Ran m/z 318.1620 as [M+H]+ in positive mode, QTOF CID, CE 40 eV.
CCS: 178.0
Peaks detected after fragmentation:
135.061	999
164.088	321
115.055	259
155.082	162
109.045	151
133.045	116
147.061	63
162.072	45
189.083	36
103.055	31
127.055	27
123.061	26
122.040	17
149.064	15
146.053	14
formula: C17H20FN3O2
smiles: Fc1ccccc1C1(NCc2nnc(C3CCCOC3)o2)CC1
